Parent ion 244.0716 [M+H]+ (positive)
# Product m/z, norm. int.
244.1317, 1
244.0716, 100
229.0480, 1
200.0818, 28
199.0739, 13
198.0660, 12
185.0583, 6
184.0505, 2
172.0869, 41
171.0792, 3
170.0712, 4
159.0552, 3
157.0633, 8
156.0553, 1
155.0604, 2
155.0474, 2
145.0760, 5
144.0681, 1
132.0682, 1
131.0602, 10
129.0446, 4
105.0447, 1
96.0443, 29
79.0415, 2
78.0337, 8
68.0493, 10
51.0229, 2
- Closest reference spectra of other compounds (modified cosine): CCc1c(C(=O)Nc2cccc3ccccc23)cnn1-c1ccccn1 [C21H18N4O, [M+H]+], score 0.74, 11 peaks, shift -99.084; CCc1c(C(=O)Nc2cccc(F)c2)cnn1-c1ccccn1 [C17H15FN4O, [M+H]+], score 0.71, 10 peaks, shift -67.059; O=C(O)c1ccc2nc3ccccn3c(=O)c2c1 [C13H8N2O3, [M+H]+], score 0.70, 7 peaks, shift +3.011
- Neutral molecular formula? C12H9N3O3
- Major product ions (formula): 200.0818 C11H10N3O+, 199.0739 C11H9N3O+, 198.0660 C11H8N3O+, 172.0869 C10H10N3+, 157.0633 C9H7N3+
- Which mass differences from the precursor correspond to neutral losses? CO2 (carbon dioxide) to 200.0818; CH2O2 (formic acid (or H2O + CO)) to 198.0660
- Can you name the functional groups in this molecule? carboxylic acid; pyridine; pyrimidine
- Structure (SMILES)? Cn1c(C(=O)O)cc2c(=O)n3ccccc3nc21
- Instrument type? Orbitrap ID-X
- CE: stepped or merged NCE 20/45/60
